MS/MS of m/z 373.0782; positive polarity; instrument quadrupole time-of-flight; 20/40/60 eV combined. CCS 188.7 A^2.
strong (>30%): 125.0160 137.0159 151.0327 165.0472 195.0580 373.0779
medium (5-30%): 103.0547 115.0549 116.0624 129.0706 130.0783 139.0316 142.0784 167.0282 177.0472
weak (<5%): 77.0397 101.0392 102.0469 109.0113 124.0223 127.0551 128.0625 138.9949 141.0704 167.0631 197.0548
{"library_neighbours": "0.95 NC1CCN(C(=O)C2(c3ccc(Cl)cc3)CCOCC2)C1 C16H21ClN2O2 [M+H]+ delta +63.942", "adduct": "[M+H]+", "candidate_formulas": "C10H19F3O9S (+2.0 ppm), C19H17ClN2O2S (+2.7 ppm), C11H12F4N4O6 (+4.4 ppm), C11H21ClN4O4S2 (+4.4 ppm), C12H22ClN2O5PS (+9.0 ppm); 166 CHNOPSFCl formulas within 10 ppm", "formula": "C19H17ClN2O2S", "precursor_ion": "C19H18ClN2O2S+", "fragments": "165.0472 C10H10Cl+, 151.0327 C7H7N2S+, 125.0160 C7H6Cl+", "rdbe": "12", "smiles": "c1(NC(=O)C2(c3ccc(Cl)cc3)CCOCC2)nc2ccccc2s1"}
